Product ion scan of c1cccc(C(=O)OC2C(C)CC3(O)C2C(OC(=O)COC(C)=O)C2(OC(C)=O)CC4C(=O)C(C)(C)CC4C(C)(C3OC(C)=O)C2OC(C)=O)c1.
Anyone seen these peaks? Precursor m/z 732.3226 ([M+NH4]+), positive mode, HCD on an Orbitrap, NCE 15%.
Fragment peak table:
over 30%: [295.1695, 355.1907, 655.2748 [C35H43O12+]]
5 to 30%: [267.1743, 277.1603, 313.1797, 337.1799, 397.2011 [C24H29O5+], 533.2372 [C28H37O10+]]
